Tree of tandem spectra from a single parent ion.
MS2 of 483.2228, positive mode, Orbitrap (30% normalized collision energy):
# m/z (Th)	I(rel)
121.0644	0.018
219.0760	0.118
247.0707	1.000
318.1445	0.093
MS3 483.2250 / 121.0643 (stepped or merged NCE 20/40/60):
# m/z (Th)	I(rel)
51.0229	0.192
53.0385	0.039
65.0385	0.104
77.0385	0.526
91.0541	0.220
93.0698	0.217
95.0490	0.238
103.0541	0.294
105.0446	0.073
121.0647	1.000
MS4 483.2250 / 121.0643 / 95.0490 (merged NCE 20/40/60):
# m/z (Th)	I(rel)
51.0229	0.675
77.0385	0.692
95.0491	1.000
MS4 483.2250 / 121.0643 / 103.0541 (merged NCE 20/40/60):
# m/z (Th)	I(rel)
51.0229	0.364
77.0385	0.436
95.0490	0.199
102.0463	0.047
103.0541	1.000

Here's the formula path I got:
C25H31N4O6+, minus C17H22N4O5 gives C8H9O+, minus C2H2 gives C6H7O+
C25H31N4O6+, minus C17H22N4O5 gives C8H9O+, minus H2O gives C8H7+
ADDUCT: [M+H]+
FORMULA: C25H30N4O6
CLASS: Carboxylic acids and derivatives / Amino acids, peptides, and analogues
SMILES: COc1cc2ncn(CC(=O)NC(C(=O)NCCc3ccc(O)cc3)C(C)C)c(=O)c2cc1OC
